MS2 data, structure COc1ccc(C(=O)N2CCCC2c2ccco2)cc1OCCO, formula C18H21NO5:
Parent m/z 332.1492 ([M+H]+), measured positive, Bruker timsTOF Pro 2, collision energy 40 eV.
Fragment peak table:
strong (>30%): 151.040 [C8H7O3+] 195.066 [C10H11O4+]
medium (5-30%): 123.045 [C7H7O2+]
weak (<5%): 77.040 [C6H5+] 91.055 [C7H7+] 93.070 [C7H9+] 103.055 [C8H7+] 108.021 [C6H4O2+] 167.071 [C9H11O3+]
